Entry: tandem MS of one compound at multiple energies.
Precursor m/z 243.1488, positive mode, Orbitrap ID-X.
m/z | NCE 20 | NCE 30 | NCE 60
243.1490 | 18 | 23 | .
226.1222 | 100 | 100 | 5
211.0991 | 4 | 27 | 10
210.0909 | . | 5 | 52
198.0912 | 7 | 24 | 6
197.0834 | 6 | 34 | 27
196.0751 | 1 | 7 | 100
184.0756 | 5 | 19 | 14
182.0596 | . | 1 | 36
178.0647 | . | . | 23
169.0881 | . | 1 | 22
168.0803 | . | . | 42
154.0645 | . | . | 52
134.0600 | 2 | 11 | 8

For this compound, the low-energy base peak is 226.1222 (C15H16NO+) and the high-energy base peak is 196.0751 (C13H10NO+).
{"adduct": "[M+H]+", "fragments": "226.1222 C15H16NO+, 211.0991 C14H13NO+, 210.0909 C14H12NO+, 198.0912 C13H12NO+, 197.0834 C13H11NO+, 196.0751 C13H10NO+, 184.0756 C12H10NO+, 182.0596 C12H8NO+", "formula": "C15H18N2O", "np_class": "Alkaloids / Pseudoalkaloids", "smiles": "CC=C1C2C=C(C)CC1(N)c1ccc(=O)[nH]c1C2", "name": "Huperzine A"}
